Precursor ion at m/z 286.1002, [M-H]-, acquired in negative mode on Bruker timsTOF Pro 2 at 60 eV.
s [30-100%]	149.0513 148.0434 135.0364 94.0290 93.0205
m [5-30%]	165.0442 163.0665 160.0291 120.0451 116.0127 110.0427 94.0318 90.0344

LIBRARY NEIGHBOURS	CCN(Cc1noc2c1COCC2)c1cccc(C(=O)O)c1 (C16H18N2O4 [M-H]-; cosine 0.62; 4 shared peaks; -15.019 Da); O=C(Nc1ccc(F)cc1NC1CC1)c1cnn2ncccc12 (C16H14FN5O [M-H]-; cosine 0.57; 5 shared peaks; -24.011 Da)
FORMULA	C15H14FN3O2
GROUPS	amide; aniline nitrogen; benzene ring; pyridine; aryl fluoride
SMILES	CN1CCN(C(=O)c2ncccc2O)c2ccc(F)cc21
